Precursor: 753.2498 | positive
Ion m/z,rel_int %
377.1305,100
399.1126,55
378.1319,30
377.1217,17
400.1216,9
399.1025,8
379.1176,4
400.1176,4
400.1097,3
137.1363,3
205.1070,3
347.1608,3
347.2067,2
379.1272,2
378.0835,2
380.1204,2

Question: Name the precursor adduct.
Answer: [2M+H]+
Question: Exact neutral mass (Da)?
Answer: 376.1205
Question: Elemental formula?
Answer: C17H20N4O4S
Question: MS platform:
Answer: Bruker timsTOF Pro 2
Question: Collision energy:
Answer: 40 eV
